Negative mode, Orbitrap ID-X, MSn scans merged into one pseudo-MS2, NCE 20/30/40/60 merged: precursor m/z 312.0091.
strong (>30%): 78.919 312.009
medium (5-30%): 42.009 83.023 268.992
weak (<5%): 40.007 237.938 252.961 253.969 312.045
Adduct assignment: [M-H]-. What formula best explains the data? C10H12BrN5O2. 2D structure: COc1cc(CNc2nn[nH]n2)cc(Br)c1OC.
